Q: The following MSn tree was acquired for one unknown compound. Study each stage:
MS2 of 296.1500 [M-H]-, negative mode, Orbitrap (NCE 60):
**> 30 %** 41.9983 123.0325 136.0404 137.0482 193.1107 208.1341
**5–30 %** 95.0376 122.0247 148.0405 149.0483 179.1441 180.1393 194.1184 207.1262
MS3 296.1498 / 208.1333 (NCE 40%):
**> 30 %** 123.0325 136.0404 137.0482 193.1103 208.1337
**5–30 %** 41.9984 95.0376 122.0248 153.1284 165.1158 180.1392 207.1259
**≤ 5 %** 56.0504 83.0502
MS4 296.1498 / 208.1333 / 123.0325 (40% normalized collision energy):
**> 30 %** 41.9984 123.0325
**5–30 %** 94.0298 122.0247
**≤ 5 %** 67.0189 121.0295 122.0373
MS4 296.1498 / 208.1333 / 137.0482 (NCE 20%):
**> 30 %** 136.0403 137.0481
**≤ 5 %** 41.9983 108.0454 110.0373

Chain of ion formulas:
C15H22NO5-, minus C3H4O3 gives C12H18NO2-, minus C6H13 gives C6H5NO2-
C15H22NO5-, minus C3H4O3 gives C12H18NO2-, minus C5H11 gives C7H7NO2-
1. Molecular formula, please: C15H23NO5
2. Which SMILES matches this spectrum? CCCCCCC1=C(C)C(=O)N(C(C(=O)O)C(C)O)C1=O
